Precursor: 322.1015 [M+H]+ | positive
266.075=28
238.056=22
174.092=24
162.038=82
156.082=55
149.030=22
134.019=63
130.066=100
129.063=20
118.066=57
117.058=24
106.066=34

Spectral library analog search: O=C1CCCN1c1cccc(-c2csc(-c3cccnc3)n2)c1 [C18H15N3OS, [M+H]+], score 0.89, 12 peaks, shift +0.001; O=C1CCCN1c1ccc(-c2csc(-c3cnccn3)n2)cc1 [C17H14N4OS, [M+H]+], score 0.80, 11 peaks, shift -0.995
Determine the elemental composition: C18H15N3OS
Common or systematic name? 1-{3-[2-(pyridin-2-yl)-1,3-thiazol-4-yl]phenyl}pyrrolidin-2-one
Predicted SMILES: C1CCN(c2cccc(-c3csc(-c4ccccn4)n3)c2)C1=O
Instrument: Bruker timsTOF Pro 2
CE: 60 eV
Collision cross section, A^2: 173.9
